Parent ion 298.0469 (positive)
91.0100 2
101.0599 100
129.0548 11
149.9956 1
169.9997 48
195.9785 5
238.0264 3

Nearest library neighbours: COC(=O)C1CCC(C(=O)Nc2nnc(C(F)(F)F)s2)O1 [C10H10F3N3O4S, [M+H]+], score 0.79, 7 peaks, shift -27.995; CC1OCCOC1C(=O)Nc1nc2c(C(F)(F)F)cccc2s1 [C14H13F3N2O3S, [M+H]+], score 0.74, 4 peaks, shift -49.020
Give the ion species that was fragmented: [M+H]+
Suggest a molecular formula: C9H10F3N3O3S
Which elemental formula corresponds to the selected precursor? C9H11F3N3O3S+
Which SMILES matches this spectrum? COC(=O)CCCC(=O)Nc1nnc(C(F)(F)F)s1
Which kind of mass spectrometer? Bruker timsTOF Pro 2
Collision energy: 40 eV
CCS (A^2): 156.1
